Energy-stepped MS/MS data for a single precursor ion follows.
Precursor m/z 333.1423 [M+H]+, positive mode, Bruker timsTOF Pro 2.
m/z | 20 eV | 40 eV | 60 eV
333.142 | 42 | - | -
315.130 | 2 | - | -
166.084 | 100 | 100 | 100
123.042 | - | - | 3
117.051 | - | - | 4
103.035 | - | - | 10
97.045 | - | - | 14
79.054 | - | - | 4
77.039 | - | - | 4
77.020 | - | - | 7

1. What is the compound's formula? C15H19F3N2O3
2. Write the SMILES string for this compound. COc1ccc(O)c(NC(=O)CN2CCC(C(F)(F)F)CC2)c1
3. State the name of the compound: N-(2-hydroxy-5-methoxyphenyl)-2-[4-(trifluoromethyl)piperidin-1-yl]acetamide
